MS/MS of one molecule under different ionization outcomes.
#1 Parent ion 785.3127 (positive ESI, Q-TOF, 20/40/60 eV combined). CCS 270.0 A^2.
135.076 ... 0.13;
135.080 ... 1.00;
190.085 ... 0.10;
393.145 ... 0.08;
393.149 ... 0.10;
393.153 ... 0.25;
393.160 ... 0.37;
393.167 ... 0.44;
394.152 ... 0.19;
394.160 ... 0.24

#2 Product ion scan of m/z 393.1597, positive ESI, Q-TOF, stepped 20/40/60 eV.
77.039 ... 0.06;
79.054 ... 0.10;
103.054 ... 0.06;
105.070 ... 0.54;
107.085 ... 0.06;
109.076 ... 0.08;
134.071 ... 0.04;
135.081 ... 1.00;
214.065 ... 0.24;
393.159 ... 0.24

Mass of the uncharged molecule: 392.1527 from 785.3127 as [2M+H]+, 392.1524 from 393.1597 as [M+H]+.
Assigned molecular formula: C18H24N4O4S. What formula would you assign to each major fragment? from the [2M+H]+ precursor, 190.085 C11H12NO2+, 135.080 C9H11O+. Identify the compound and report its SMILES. COc1ccc(C)cc1CNC(=O)C1c2cnn(C)c2CCN1S(C)(=O)=O.
